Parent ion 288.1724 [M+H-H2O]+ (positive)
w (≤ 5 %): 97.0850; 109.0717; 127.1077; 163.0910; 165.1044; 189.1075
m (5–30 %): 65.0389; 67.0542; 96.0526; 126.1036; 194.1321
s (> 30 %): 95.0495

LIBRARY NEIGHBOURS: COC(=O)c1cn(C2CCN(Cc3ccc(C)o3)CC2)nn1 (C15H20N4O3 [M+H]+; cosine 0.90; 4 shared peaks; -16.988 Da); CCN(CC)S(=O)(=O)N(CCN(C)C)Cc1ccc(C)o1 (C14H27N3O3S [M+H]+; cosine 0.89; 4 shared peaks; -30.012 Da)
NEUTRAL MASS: 305.1739
FORMULA: C16H23N3O3
SMILES: O=C(N1CCCC(c2noc(C3CC3)n2)C1)C1(O)CCCC1
INSTRUMENT: Bruker timsTOF Pro 2
COLLISION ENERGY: 40 eV
CCS: 166.6
